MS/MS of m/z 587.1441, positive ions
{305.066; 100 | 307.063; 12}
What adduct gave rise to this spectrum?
[2M+Na]+
Deduce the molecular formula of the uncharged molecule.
C13H15ClN2O3
Instrument:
Bruker timsTOF Pro 2
CE:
40 eV
Collision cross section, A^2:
235.0
